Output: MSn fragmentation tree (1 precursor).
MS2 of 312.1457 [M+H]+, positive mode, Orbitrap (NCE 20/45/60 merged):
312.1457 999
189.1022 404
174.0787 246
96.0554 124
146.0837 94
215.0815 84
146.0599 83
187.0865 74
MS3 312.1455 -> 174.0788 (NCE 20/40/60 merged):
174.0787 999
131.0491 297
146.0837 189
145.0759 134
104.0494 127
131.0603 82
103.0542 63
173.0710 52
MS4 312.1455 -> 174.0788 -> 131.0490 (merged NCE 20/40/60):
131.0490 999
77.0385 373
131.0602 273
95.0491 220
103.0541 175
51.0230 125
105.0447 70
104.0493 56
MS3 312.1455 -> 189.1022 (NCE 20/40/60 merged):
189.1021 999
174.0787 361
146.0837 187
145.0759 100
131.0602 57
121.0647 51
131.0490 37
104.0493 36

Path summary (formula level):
C16H18N5O2+ -(C6H8N3O)-> C10H10N2O+ -(CH3N2)-> C9H7O+
C16H18N5O2+ -(C5H5N3O)-> C11H13N2O+
1. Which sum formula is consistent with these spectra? C16H17N5O2
2. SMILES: c1(NC(=O)c2cc(-c3ccc(OC)cc3)nn2C)cnn(C)c1
3. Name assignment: 3-(4-methoxyphenyl)-1-methyl-N-(1-methyl-1H-pyrazol-4-yl)-1H-pyrazole-5-carboxamide
